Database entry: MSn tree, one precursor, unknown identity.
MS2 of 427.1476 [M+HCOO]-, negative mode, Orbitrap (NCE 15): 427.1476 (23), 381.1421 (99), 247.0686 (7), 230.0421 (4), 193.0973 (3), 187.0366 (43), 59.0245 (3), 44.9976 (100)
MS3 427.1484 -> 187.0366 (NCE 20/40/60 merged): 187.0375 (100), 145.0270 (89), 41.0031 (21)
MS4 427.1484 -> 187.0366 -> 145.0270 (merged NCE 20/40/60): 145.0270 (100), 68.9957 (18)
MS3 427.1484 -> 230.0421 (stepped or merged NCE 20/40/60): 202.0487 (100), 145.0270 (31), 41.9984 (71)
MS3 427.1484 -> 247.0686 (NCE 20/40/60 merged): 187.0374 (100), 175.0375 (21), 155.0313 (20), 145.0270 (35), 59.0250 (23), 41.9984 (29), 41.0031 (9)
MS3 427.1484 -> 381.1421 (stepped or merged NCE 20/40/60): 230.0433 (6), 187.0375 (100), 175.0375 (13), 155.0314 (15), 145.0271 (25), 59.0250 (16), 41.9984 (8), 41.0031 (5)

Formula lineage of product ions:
C20H22F3N2O5- -(CH2O2)-> C19H20F3N2O3-
{"formula": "C19H21F3N2O3", "smiles": "c1cc(CCNC(=O)NCC(O)c2ccc(C(F)(F)F)cc2)ccc1OC"}
